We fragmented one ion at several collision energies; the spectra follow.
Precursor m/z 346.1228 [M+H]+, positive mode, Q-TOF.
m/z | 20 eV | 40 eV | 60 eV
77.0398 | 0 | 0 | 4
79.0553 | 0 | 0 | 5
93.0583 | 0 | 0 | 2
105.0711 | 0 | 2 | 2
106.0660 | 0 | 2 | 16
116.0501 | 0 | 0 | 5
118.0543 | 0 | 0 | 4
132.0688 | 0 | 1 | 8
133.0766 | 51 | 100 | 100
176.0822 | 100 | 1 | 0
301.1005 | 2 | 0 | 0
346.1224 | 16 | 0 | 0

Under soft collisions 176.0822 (C9H10N3O+) leads; under hard collisions 133.0766 (C8H9N2+) leads.
1. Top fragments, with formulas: 176.0822 C9H10N3O+; 133.0766 C8H9N2+; 106.0660 C7H8N+
2. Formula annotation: C17H19N3O3S
3. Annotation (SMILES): Cc1ccc(C)c(S(=O)(=O)Nc2ccc3c(c2)CCN3C(N)=O)c1
